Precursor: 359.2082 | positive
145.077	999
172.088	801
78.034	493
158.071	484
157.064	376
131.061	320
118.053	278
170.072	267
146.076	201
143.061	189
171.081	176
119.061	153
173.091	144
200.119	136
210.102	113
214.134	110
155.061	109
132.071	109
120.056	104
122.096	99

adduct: [M+H]+
neutral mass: 358.2005
candidate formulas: C19H26N4O3 (+1.2 ppm), C12H31FN6OS2 (+6.8 ppm), C16H30N4O3S (-8.2 ppm); 44 CHNOPSFCl formulas within 10 ppm
formula: C19H26N4O3
fragments: 172.088 C10H10N3+; 158.071 C9H8N3+; 145.077 C9H9N2+; 118.053 C7H6N2+; 78.034 C5H4N+
groups: amide, alcohol, methoxy, pyridine, pyrazole
smiles: COCC(C)(O)C(=O)N1Cc2cnn(-c3ccccn3)c2CC(C)(C)C1
instrument: Bruker timsTOF Pro 2
collision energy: 60 eV
ccs: 184.0
